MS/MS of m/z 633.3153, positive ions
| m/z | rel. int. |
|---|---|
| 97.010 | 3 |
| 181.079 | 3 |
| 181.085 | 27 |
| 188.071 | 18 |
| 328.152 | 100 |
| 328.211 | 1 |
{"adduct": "[2M+Na]+", "neutral_mass": "305.1627", "formula": "C17H23NO4", "fragments": "328.152 C17H23NNaO4+; 188.071 C11H10NO2+; 181.085 C10H13O3+", "rdbe": "7", "smiles": "CC1CCC(CCC(=O)NC(Cc2ccccc2)C(=O)O)O1", "name": "(2R)-2-[3-(5-methyloxolan-2-yl)propanamido]-3-phenylpropanoic acid", "instrument": "Bruker timsTOF Pro 2", "collision_energy": "60 eV", "ccs": "246.7"}
